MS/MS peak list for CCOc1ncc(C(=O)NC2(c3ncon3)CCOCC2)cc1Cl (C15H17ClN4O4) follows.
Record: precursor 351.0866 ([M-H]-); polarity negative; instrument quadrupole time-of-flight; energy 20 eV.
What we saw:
high (above 30% of base peak): m/z 69.010 214.040 323.093 351.088
mid (5-30%): m/z 224.023 275.071 295.086 305.082
Collision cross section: 187.6
